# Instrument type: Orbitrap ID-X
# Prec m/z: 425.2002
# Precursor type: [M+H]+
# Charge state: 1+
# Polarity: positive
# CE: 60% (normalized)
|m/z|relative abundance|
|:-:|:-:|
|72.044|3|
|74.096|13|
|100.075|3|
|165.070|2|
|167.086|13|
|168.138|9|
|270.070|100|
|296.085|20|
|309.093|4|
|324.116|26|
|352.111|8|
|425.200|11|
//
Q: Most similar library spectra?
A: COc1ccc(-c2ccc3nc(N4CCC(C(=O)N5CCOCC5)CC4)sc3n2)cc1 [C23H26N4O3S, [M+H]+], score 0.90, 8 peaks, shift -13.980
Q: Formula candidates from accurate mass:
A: C23H28N4O2S (-0.9 ppm), C21H22F2N8 (-1.5 ppm), C25H29ClN2O2 (+2.8 ppm), C24H29N2O3P (+3.2 ppm), C20H35ClFO4P (-3.8 ppm); 71 CHNOPSFCl formulas within 5 ppm
Q: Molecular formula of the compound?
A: C23H28N4O2S
Q: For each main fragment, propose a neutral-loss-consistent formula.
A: 352.111 C19H18N3O2S+; 324.116 C18H18N3OS+; 296.085 C16H14N3OS+; 270.070 C14H12N3OS+; 168.138 C10H18NO+; 74.096 C4H12N+
Q: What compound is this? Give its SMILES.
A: COc1cccc(-c2ccc3nc(N4CCC(C(=O)N(CC)CC)CC4)sc3n2)c1
Q: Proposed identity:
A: N,N-DIETHYL-1-[5-(3-METHOXYPHENYL)-[1,3]THIAZOLO[5,4-B]PYRIDIN-2-YL]PIPERIDINE-4-CARBOXAMIDE
